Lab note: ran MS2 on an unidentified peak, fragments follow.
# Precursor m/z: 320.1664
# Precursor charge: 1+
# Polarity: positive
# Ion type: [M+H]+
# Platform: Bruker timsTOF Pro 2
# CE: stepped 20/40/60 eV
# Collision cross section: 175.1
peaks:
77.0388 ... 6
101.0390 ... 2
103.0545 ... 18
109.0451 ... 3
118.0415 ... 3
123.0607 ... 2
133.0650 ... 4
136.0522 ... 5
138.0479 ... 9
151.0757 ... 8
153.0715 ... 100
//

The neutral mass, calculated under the [M+H]+ assumption, is 320.1664 - 1.0073 = 319.1591 Da.
26 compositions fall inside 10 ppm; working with C18H22FNO3 (+2.4 ppm; RDBE 8).
Annotated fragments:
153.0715 C9H10FO+, loss of C9H13NO2
151.0757 C9H11O2+, loss of C9H12FNO
138.0479 C8H7FO+, loss of C10H16NO2
136.0522 C8H8O2+, loss of C10H15FNO
133.0650 C9H9O+, loss of C9H14FNO2
118.0415 C8H6O+, loss of C10H17FNO2
103.0545 C8H7+, loss of C10H16FNO3
77.0388 C6H5+, loss of C12H18FNO3; phenyl
Here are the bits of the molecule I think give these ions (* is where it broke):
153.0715 *C(C)c1ccc(OC)cc1F
151.0757 *Cc1cccc(OC)c1OC
136.0522 *c1cccc(OC)c1OC
133.0650 *c1cc(OC)ccc1C(*)C
All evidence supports C18H22FNO3 with the connectivity COc1ccc(C(C)NCc2cccc(OC)c2OC)c(F)c1.
